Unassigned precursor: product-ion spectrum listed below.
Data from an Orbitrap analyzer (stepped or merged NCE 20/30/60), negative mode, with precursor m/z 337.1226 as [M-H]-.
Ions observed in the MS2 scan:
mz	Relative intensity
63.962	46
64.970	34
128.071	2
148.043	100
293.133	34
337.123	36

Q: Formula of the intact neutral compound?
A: C16H22N2O4S
Q: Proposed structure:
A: C1CCC(C(=O)O)CN1S(=O)(=O)N(Cc1ccccc1)C1CC1
